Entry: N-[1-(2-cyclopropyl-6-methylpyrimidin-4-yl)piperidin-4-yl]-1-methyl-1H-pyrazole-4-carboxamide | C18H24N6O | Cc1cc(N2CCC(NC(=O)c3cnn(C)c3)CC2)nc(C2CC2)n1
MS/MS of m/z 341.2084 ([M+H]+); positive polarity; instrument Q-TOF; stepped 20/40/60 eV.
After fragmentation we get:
strong (>30%): 341.2102 [C18H25N6O+] 109.0403 [C5H5N2O+]
medium (5-30%): 162.1031 [C9H12N3+] 216.1501 [C13H18N3+] 133.0765 [C8H9N2+]
weak (<5%): 188.1187 [C11H14N3+] 150.1032 [C8H12N3+]
Collision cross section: 194.0
